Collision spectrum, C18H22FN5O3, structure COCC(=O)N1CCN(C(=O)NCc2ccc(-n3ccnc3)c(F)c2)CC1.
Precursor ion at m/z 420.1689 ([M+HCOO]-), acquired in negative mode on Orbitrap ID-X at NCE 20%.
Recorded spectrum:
Ion m/z | Height
---: | ---:
44.998 | 287
157.097 | 726
216.057 | 232
374.163 | 1000
